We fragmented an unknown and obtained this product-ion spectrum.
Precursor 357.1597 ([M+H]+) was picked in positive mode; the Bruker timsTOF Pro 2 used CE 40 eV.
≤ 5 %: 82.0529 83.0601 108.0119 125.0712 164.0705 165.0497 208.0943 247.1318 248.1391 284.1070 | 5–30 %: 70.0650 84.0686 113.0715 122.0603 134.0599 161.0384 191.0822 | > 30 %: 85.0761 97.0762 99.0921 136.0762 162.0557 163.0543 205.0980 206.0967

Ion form [M+H]+; neutral M computed as 357.1597 - 1.0073 = 356.1524.
Neutral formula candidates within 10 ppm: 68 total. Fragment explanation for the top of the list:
C13H18F2N8O2 +1.0 ppm, 100%
C15H24N4O4S +1.7 ppm, 100%
C16H20N8S -2.1 ppm, 98%
C20H21FN2O3 -3.4 ppm, 98%
C16H17FN8O +4.2 ppm, 100%
C15H24N4O4S and C13H18F2N8O2 tie on the fragments. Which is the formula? C15H24N4O4S (+1.7 ppm, RDBE 6).
Peak-by-peak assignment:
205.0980 C11H13N2O2+, loss of C4H12N2O2S
162.0557 C9H8NO2+, loss of C6H17N3O2S
136.0762 C8H10NO+, loss of C7H15N3O3S
122.0603 C7H8NO+, loss of C8H17N3O3S
99.0921 C5H11N2+, loss of C10H14N2O4S
97.0762 C5H9N2+, loss of C10H16N2O4S
85.0761 C4H9N2+, loss of C11H16N2O4S
Formula C15H24N4O4S - structure COc1ccc(NC(=O)CN2CCN(S(=O)(=O)N(C)C)CC2)cc1.
